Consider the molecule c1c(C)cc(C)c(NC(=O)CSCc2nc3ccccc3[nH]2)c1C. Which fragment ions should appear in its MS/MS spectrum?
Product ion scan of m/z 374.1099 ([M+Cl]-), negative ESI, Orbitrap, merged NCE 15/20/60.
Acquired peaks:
S (above 30% of base peak): 338.133, 161.017. M (5-30%): 208.079, 72.975. W (below 5%): 131.061, 134.097, 143.061, 203.027, 207.071.
